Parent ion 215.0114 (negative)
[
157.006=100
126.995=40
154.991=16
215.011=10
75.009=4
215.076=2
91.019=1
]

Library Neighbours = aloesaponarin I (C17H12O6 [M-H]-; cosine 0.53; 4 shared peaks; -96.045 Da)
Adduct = [M-H]-
Neutral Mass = 216.0189
Candidate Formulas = C9H9ClO4 (-1.2 ppm), C7H5FN2O5 (+2.0 ppm), C4H10Cl2N4O2 (+2.8 ppm), C5H7F3N2O2S (+3.0 ppm); 9 CHNOPSFCl formulas within 5 ppm
Formula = C9H9ClO4
Fragments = 157.006 C7H6ClO2-, 154.991 C7H4ClO2-, 126.995 C6H4ClO-
Class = Phenoxyacetic acid derivatives
Groups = carboxylic acid, alcohol, benzene ring, aryl chloride
Name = Cloxyfonac
Smiles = O=C(O)COc1ccc(Cl)cc1CO
Instrument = Orbitrap ID-X
Collision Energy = stepped or merged NCE 15/20/60
